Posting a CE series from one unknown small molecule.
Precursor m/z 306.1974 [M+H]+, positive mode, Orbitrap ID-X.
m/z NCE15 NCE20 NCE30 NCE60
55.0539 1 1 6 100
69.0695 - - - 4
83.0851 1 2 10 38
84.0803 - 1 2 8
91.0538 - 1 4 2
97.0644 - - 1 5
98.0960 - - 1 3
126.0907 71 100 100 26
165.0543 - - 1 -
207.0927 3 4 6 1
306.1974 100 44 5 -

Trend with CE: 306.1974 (C17H25FN3O+) dominant early, 55.0539 (C4H7+) dominant late.
fragments: 126.0907 C7H12NO+, 83.0851 C6H11+, 55.0539 C4H7+
formula: C17H24FN3O
smiles: c1cc(N2CCN(C(=O)N3CCC(C)CC3)CC2)ccc1F
